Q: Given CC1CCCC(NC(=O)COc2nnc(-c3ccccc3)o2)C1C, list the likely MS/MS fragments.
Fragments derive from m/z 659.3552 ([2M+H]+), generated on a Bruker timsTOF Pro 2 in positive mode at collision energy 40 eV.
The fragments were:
S [> 30 %]: 220.0721 [C10H10N3O3+], 330.1799 [C18H24N3O3+]. M [5–30 %]: 175.0509 [C9H7N2O2+], 176.0804 [C9H10N3O+]. W [≤ 5 %]: 69.0698 [C5H9+], 111.1193, 148.0907, 221.0906 [C11H13N2O3+].
Ion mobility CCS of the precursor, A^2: 259.1
